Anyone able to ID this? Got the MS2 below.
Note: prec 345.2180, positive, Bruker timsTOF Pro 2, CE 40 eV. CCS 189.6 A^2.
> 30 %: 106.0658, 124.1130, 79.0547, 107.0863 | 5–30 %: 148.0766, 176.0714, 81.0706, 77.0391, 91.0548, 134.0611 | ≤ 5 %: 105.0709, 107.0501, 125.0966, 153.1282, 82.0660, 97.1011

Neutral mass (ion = [M+H]+): 345.2180 - 1.0073 = 344.2107 Da.
27 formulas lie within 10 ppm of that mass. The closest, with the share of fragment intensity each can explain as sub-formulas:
C13H28N8OS +0.1 ppm, 94%
C20H28N2O3 +2.1 ppm, 100%
C16H24N8O +9.9 ppm, 94%
Discriminating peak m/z 176.0714: C20H28N2O3 explains as C10H10NO2+; C16H24N8O has no candidate.
Best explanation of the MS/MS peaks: C20H28N2O3 (+2.1 ppm, RDBE 8).
Peak-by-peak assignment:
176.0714 C10H10NO2+, loss of C10H19NO
148.0766 C9H10NO+, loss of C11H19NO2
124.1130 C8H14N+, loss of C12H15NO3
107.0863 C8H11+, loss of C12H18N2O3
106.0658 C7H8N+, loss of C13H21NO3
91.0548 C7H7+, loss of C13H22N2O3; benzyl/tropylium
81.0706 C6H9+, loss of C14H20N2O3
79.0547 C6H7+, loss of C14H22N2O3
77.0391 C6H5+, loss of C14H24N2O3; phenyl
Putative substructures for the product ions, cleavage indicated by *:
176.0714 *C(=O)Cc1ccc(NC(C)=O)cc1
148.0766 *Cc1ccc(NC(C)=O)cc1
124.1130 *NC1CC(*)C12CCCC2
107.0863 *C1CC(*)C12CCCC2
Output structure CCOC1CC(NC(=O)Cc2ccc(NC(C)=O)cc2)C12CCCC2, formula C20H28N2O3.
